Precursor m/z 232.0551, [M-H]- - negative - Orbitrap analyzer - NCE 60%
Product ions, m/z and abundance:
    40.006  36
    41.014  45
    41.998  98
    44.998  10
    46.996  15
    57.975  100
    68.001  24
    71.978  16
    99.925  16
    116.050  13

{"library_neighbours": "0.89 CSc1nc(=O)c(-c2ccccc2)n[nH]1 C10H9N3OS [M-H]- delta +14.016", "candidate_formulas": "C11H11N3OS (+0.4 ppm), C7H14ClF2NO3 (-2.8 ppm), C9H13FNO3P (+2.9 ppm); 7 CHNOPSFCl formulas within 5 ppm", "formula": "C11H11N3OS", "diagnostic_ions": "41.998 = cyanate", "groups": "thioether, benzene ring", "smiles": "c1(Cc2ccccc2)n[nH]c(SC)nc1=O"}
